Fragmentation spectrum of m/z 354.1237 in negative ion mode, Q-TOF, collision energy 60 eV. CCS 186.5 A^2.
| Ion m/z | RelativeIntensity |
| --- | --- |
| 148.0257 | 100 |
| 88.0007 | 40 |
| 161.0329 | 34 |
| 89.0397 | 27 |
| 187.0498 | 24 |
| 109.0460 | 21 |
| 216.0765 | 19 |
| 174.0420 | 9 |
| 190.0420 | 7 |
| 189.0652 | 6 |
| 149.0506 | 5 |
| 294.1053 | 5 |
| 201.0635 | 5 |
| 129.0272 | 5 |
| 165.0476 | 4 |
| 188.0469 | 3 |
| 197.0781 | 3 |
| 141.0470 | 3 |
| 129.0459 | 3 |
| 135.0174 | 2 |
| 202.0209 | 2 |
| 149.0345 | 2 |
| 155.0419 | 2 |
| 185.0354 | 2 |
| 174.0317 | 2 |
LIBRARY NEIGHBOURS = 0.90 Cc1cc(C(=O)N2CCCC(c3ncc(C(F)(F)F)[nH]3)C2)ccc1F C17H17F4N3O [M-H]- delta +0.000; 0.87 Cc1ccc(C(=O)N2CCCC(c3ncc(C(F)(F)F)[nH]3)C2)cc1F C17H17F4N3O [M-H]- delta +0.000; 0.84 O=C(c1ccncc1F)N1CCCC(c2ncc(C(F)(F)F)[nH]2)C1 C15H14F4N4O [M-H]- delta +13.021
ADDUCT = [M-H]-
CANDIDATE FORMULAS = C17H17F4N3O (+0.6 ppm), C9H22ClN9O2S (+1.1 ppm), C16H22ClN3O4 (+3.1 ppm), C11H23Cl2N7O2 (+5.5 ppm); 72 CHNOPSFCl formulas within 10 ppm
FORMULA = C17H17F4N3O
PRECURSOR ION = C17H16F4N3O-
FRAGMENTS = 161.0329 C6H4F3N2-; 149.0506 C8H6FN2-; 148.0257 C5H3F3N2-; 109.0460 C7H6F-; 89.0397 C7H5-
RDBE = 9
SMILES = Cc1ccc(F)c(C(=O)N2CCCC(c3ncc(C(F)(F)F)[nH]3)C2)c1
